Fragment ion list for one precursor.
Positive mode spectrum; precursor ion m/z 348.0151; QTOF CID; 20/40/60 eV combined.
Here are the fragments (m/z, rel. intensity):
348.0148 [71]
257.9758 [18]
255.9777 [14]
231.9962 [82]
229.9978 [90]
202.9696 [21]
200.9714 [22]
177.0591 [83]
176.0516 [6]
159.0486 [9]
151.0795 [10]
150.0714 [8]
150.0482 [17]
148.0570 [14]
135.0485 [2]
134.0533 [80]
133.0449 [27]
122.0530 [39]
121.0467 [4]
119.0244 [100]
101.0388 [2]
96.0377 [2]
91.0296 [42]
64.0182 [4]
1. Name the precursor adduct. [M+H]+
2. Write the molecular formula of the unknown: C15H11BrFN3O
3. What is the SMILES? N#Cc1ccc(C(=O)N2CCc3c(Br)ccc(F)c3C2)[nH]1
